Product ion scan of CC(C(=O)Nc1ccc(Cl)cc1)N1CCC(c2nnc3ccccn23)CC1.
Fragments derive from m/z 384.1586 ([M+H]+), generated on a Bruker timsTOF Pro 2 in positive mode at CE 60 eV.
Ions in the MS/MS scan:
m/z 229.145 3, 186.104 33, 172.088 24, 170.072 3, 160.088 10, 158.072 5, 157.064 3, 132.057 3, 110.097 100, 108.082 8, 93.071 3, 93.045 6, 82.066 6, 80.050 3
